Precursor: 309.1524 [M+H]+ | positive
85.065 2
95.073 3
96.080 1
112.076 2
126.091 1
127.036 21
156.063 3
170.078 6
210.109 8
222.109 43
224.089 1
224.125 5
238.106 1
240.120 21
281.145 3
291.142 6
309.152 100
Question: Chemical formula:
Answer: C15H18F2N4O
Question: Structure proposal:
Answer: OC1(Cn2ccnn2)CCCN(Cc2cccc(F)c2F)C1
Question: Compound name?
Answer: 1-[(2,3-difluorophenyl)methyl]-3-[(1H-1,2,3-triazol-1-yl)methyl]piperidin-3-ol
Question: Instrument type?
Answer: Bruker timsTOF Pro 2
Question: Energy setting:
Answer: 20 eV
Question: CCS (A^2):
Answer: 162.6
